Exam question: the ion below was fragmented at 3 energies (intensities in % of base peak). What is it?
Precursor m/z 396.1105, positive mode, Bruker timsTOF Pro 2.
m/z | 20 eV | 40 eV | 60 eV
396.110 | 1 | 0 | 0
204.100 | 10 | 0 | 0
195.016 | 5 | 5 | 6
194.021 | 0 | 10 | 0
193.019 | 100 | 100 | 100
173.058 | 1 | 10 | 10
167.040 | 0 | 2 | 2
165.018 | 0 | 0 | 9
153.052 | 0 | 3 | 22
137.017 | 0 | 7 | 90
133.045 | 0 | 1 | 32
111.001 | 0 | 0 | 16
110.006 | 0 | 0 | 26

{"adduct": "[M+H]+", "fragments": "133.045 C9H6F+", "formula": "C17H16F3N5OS", "smiles": "CC(c1cccc(C(F)(F)F)c1)N(C)C(=O)Nc1c[nH]nc1-c1nccs1"}
